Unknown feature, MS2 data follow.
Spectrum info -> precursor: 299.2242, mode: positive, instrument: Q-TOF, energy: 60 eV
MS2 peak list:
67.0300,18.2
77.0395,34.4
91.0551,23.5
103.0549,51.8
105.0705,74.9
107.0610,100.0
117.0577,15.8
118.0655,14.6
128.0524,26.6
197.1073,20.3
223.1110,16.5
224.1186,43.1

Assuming [M+H]+, subtracting the adduct gives 299.2242 - 1.0073 = 298.2169 Da for the neutral.
Got 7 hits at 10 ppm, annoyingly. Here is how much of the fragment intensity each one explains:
C15H27FN4O +0.1 ppm, 67%
C18H26N4 +3.9 ppm, 80%
C15H30N4S -7.4 ppm, 63%
In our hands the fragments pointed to C18H26N4: +3.9 ppm, RDBE 8.
Annotated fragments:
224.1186 C14H14N3+, loss of C4H13N
223.1110 C14H13N3+, loss of C4H14N
197.1073 C13H13N2+, loss of C5H14N2
117.0577 C8H7N+, loss of C10H20N3
107.0610 C6H7N2+, loss of C12H20N2
105.0705 C8H9+, loss of C10H18N4
103.0549 C8H7+, loss of C10H20N4
91.0551 C7H7+, loss of C11H20N4; benzyl/tropylium
77.0395 C6H5+, loss of C12H22N4; phenyl
What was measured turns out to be Cc1cc(C)nc(NCc2ccccc2CN(C)C(C)C)n1, i.e. C18H26N4.
